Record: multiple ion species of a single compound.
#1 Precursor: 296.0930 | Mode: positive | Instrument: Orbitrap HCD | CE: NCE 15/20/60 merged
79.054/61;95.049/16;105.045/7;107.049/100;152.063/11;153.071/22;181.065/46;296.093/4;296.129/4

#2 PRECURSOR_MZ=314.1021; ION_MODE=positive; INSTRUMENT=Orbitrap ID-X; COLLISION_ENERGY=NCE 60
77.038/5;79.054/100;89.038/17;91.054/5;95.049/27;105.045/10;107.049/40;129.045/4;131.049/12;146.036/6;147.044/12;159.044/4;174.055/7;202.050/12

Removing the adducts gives 313.0963 from 296.0930 as [M+H-H2O]+, 313.0948 from 314.1021 as [M+H]+.
So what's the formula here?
C17H15NO5
Major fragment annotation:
from the [M+H-H2O]+ precursor, 95.049 C6H7O+; 79.054 C6H7+
Canonical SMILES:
c1ccc2c(=O)cc(C(=O)NCCC(O)c3ccco3)oc2c1
